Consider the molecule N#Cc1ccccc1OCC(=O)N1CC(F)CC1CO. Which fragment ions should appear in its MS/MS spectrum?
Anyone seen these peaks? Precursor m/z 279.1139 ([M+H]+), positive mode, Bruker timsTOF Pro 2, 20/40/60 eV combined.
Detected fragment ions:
102.034, 0.55
102.072, 0.54
114.072, 0.40
132.045, 0.49
143.075, 0.41
241.098, 0.28
261.104, 1.00
279.115, 0.89
Ion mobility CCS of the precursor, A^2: 157.1
